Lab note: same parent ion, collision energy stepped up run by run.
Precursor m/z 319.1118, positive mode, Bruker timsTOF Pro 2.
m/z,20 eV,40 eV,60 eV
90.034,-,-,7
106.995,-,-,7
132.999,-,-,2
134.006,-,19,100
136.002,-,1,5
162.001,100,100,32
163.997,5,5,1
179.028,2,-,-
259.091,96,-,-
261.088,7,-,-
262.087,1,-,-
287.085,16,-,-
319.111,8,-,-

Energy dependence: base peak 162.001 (C8H4NOS+) at low CE -> 134.006 (C7H4NS+) at high CE.
Adduct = [M+H]+
Fragments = 287.085 C15H15N2O2S+, 259.091 C14H15N2OS+, 162.001 C8H4NOS+, 134.006 C7H4NS+
Formula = C16H18N2O3S
Smiles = COC(=O)C1(NC(=O)c2ccc3ncsc3c2)CCCCC1
